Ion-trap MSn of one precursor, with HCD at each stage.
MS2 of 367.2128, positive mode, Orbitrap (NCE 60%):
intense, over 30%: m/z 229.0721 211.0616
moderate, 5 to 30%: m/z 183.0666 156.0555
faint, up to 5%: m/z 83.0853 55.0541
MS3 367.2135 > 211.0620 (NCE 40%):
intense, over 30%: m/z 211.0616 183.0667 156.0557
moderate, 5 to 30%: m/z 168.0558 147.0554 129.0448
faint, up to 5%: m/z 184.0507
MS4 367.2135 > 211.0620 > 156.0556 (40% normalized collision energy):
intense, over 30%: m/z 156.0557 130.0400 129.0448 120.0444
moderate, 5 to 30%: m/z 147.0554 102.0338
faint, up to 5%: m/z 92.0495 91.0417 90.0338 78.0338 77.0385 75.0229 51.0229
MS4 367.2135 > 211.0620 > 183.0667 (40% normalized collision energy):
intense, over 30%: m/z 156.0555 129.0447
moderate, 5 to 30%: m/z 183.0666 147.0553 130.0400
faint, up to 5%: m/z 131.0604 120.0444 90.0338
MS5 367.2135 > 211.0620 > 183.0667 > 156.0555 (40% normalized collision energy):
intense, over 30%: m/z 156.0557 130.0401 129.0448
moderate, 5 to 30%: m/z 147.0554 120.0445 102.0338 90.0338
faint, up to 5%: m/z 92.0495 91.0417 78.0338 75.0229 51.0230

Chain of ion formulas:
C21H27N4O2+ -(C10H20O)-> C11H7N4O+ -(C2HNO)-> C9H6N3+
C21H27N4O2+ -(C10H20O)-> C11H7N4O+ -(CO)-> C10H7N4+ -(CHN)-> C9H6N3+
{"adduct": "[M+H]+", "formula": "C21H26N4O2", "smiles": "CCC(C)OC(=O)c1c(N)n(C2CCCCC2)c2nc3ccccc3nc12"}
